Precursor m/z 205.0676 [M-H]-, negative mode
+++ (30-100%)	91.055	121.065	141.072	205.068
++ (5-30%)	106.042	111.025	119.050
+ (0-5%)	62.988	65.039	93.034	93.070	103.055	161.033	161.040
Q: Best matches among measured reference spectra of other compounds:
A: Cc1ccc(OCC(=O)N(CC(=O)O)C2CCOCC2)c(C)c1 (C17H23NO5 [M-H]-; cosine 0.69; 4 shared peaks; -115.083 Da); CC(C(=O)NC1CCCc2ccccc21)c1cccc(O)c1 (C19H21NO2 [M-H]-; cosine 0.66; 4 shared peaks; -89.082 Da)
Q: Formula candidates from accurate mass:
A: C5H11FN6S (-0.6 ppm), C12H11FO2 (+2.8 ppm), C9H12F2O3 (-2.8 ppm)
Q: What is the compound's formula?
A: C9H12F2O3
Q: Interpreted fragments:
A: 141.072 C8H10FO-, 121.065 C8H9O-, 119.050 C8H7O-, 106.042 C7H6O-, 91.055 C7H7-
Q: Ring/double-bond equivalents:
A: 3
Q: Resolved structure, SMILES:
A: O=C(O)C1(C2CCOCC2)CC1(F)F
Q: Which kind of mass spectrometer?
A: Orbitrap ID-X
Q: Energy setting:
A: NCE 20
